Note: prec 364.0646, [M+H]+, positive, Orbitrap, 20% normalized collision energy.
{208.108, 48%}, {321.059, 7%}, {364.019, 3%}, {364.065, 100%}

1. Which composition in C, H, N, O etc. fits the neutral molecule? C16H18BrN3O2
2. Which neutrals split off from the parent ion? CHNO (isocyanic acid) to 321.059
3. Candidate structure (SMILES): CC(C)CN1CC2=C(C1=O)C(c1ccc(Br)cc1)NC(=O)N2
